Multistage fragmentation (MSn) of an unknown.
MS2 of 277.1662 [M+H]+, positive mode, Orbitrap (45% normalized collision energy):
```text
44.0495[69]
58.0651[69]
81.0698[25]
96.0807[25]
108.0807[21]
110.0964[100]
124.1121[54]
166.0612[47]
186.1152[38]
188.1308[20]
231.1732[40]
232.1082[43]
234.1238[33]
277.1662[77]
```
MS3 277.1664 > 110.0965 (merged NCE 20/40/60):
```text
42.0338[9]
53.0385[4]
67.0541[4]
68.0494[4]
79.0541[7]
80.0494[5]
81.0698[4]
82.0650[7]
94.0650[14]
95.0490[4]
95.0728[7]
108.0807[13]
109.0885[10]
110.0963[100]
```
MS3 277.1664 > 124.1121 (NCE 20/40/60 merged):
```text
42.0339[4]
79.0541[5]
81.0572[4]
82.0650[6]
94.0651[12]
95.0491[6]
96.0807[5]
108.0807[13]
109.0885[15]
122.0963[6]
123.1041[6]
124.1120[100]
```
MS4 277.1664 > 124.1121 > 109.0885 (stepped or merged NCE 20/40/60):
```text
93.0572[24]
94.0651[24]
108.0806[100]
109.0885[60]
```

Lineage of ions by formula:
C14H21N4O2+ -(C7H9N3O2)-> C7H12N+
C14H21N4O2+ -(C6H7N3O2)-> C8H14N+ -(CH3)-> C7H11N+
Which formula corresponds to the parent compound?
C14H20N4O2
Proposed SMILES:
Cc1nc(N2CC3CCN(C)CC3C2)ccc1[N+](=O)[O-]
